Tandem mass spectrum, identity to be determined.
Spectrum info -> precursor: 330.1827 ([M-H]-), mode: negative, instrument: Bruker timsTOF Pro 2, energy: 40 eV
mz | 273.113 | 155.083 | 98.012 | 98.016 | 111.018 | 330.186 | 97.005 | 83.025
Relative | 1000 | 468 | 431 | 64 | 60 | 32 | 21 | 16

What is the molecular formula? C18H25N3O3. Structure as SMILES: C1(=O)C(C(C)(C)C)NC(=O)N1CCc1cccc(C(=O)N(C)C)c1.
